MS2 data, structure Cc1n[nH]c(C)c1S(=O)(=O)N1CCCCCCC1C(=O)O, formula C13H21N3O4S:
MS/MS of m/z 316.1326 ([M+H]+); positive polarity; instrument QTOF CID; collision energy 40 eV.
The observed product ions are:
DOMINANT [above 30% of base peak] at m/z 159.0225 [C5H7N2O2S+], 112.1124 [C7H14N+].
INTERMEDIATE [5-30%] at m/z 158.1180 [C8H16NO2+], 111.0560, 110.0965 [C7H12N+], 97.0761 [C5H9N2+], 96.0688 [C5H8N2+], 95.0862 [C7H11+], 95.0609 [C5H7N2+].
MINOR [below 5%] at m/z 192.0695 [C7H14NO3S+], 150.0231 [C4H8NO3S+], 124.0070 [C2H6NO3S+].
